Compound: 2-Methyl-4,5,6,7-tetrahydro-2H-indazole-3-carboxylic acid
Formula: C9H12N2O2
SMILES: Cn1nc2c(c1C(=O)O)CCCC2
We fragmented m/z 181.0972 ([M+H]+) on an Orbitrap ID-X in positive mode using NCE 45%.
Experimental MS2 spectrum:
[83.060,7]|[95.060,86]|[113.071,5]|[135.092,7]|[137.107,28]|[139.050,100]|[163.086,5]|[181.097,23]
